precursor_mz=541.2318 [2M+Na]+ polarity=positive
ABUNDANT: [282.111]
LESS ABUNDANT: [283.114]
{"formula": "C15H17NO3", "fragments": "282.111 C15H17NNaO3+", "instrument": "Bruker timsTOF Pro 2", "collision_energy": "20 eV", "ccs": "232.8"}
